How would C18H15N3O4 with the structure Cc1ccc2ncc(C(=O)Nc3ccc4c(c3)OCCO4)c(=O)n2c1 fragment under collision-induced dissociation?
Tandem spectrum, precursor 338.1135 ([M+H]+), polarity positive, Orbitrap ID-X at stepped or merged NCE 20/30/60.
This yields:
STRONG: m/z 110.060,137.071,187.050,205.061,220.061,338.113
MEDIUM: m/z 68.049,119.060,128.070,161.071,178.050,269.092,320.103
WEAK: m/z 65.038,92.049,97.040,204.029
